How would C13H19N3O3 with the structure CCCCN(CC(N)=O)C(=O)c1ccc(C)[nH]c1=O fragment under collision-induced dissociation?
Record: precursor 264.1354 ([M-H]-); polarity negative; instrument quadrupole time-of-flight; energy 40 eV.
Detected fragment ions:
90.0349 = 3%; 106.0300 = 3%; 107.0383 = 4%; 108.0458 = 53%; 129.1037 = 7%; 130.0882 = 5%; 133.0414 = 100%; 135.0326 = 6%; 146.0476 = 4%; 151.0512 = 36%; 189.0546 = 10%
Ion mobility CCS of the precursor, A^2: 162.0
